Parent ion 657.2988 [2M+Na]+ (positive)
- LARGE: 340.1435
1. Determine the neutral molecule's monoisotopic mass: 317.1540
2. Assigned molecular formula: C17H20FN3O2
3. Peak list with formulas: 340.1435 C17H20FN3NaO2+
4. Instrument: Bruker timsTOF Pro 2
5. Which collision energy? 40 eV
6. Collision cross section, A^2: 254.8
